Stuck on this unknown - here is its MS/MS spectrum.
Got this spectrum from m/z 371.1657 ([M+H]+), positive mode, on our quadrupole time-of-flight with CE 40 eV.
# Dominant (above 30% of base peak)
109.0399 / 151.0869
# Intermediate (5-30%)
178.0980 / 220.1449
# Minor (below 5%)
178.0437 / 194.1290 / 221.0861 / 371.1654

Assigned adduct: [M+H]+. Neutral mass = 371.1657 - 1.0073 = 370.1584 Da.
82 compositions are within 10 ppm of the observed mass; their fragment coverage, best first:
C13H17F3N10 -1.5 ppm, 100%
C18H22N6OS +2.3 ppm, 100%
C14H22N6O6 -4.5 ppm, 100%
Both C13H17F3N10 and C18H22N6OS rationalize the MS/MS pattern to the same extent, and the correct formula is C18H22N6OS (+2.3 ppm, RDBE 11).
Explaining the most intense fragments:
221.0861 C10H13N4S+, loss of C8H10N2O
220.1449 C12H18N3O+, loss of C6H5N3S
178.0980 C9H12N3O+, loss of C9H11N3S
178.0437 C8H8N3S+, loss of C10H15N3O
151.0869 C8H11N2O+, loss of C10H12N4S
109.0399 C5H5N2O+, loss of C13H18N4S
Substructure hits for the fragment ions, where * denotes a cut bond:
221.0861 *N1CCN(c2ncnc3ccsc23)CC1
220.1449 *CCN(CC*)C(=O)c1cc(C)n(C(C)C)n1
151.0869 *C(=O)c1cc(C)n(C(C)C)n1
109.0399 *C(=O)c1cc(C)n(*)n1
The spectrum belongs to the C18H22N6OS compound Cc1cc(C(=O)N2CCN(c3ncnc4ccsc34)CC2)nn1C(C)C.
